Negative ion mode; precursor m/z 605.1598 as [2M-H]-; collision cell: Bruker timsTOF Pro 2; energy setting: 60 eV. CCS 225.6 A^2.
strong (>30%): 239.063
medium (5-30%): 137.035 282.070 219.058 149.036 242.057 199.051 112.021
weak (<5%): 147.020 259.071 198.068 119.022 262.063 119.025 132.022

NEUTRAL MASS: 303.0831
PRECURSOR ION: C24H23F6N6O6-
FRAGMENTS: 242.057 C12H8N3O3-; 239.063 C11H9F2N2O2-; 219.058 C11H8FN2O2-; 149.036 C7H5N2O2-; 137.035 C6H5N2O2-
FORMULA: C12H12F3N3O3
RDBE: 7
GROUPS: amide; pyridine; pyrrolidine; trifluoromethyl
SMILES: NC(=O)C1CN(C(=O)c2cncc(O)c2)CC1C(F)(F)F
